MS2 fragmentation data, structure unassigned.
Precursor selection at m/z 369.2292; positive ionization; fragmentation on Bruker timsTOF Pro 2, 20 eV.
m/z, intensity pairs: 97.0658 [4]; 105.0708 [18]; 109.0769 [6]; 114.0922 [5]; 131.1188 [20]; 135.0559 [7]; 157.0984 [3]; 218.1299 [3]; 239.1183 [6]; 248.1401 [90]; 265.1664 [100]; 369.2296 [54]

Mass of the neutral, [M+H]+ basis: 369.2292 - 1.0073 = 368.2219 Da
Q: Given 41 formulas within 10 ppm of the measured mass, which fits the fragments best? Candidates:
C18H29FN4O3 -1.2 ppm, 98%
C21H28N4O2 +1.9 ppm, 100%
C19H33N2O3P -2.6 ppm, 98%
C14H25FN10O +6.1 ppm, 100%
Equal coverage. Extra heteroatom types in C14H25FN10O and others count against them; C21H28N4O2 stands (+1.9 ppm, RDBE 10).
Observed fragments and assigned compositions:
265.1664 C13H21N4O2+, loss of C8H8
248.1401 C13H18N3O2+, loss of C8H11N
135.0559 C7H7N2O+, loss of C14H22N2O
131.1188 C6H15N2O+, loss of C15H14N2O
114.0922 C6H12NO+, loss of C15H17N3O
109.0769 C6H9N2+, loss of C15H20N2O2
105.0708 C8H9+, loss of C13H20N4O2
97.0658 C6H9O+, loss of C15H20N4O
Substructures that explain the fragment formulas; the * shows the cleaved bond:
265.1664 *NC1(CNC(=O)NCc2cccnc2)CCOCC1
248.1401 *C1(CNC(=O)NCc2cccnc2)CCOCC1
135.0559 *C(=O)NCc1cccnc1
131.1188 *NCC1(N*)CCOCC1
All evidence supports C21H28N4O2 with the connectivity CC(NC1(CNC(=O)NCc2cccnc2)CCOCC1)c1ccccc1.
